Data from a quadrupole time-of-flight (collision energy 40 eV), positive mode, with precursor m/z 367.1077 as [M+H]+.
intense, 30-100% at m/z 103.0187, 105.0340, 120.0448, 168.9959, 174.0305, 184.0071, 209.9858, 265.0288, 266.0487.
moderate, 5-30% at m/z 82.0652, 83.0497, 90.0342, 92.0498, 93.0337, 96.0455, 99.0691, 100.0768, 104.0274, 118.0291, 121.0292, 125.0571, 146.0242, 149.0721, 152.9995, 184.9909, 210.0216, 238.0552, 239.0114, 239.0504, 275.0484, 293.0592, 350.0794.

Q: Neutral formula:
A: C15H18N4O5S
Q: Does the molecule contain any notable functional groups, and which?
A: amide, sulfonamide, benzene ring
Q: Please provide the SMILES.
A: Cc1noc(C2CCC(CNS(=O)(=O)c3cccc(C(N)=O)c3)O2)n1
